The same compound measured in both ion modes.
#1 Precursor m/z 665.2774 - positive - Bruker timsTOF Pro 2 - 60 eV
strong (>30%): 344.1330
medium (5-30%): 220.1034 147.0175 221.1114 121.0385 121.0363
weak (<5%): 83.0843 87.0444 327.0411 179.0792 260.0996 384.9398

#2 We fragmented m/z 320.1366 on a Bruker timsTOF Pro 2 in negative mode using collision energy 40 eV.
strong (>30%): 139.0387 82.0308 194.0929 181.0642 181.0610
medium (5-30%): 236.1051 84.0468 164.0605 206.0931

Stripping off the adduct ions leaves 321.1441 from 665.2774 as [2M+Na]+; 321.1439 from 320.1366 as [M-H]-.
1. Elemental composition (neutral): C14H19N5O4
2. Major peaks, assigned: from the [2M+Na]+ precursor, 344.1330 C14H19N5NaO4+; 147.0175 C5H4N2NaO2+; 121.0385 C6H5N2O+
3. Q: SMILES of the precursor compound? Cc1noc(C(NC(=O)Nc2cc(C)on2)C2CCOCC2)n1
